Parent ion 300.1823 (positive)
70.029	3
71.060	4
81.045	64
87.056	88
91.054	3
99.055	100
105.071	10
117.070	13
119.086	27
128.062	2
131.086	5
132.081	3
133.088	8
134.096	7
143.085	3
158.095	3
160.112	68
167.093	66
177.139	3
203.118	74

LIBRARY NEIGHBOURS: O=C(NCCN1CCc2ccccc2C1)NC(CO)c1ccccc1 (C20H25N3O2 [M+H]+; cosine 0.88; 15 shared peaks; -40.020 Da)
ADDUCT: [M+H]+
CANDIDATE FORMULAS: C8H23ClFN9 (+0.4 ppm), C16H21N5O (+1.4 ppm), C13H22FN5O2 (-2.4 ppm), C11H27FN3O3P (-8.0 ppm); 17 CHNOPSFCl formulas within 10 ppm
FORMULA: C16H21N5O
SMILES: O=C(NCCN1CCc2ccccc2C1)NCc1cc[nH]n1
INSTRUMENT: Bruker timsTOF Pro 2
COLLISION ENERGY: 40 eV
CCS: 173.0
